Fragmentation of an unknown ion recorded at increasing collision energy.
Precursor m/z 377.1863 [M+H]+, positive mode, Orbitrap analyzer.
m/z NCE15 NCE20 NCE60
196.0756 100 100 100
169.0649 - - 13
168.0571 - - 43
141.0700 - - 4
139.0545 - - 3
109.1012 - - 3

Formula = C23H24N2O3
Smiles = CC12CCC(C(=O)N(CNc3ccc4c(c3)oc3ccccc34)C1=O)C2(C)C
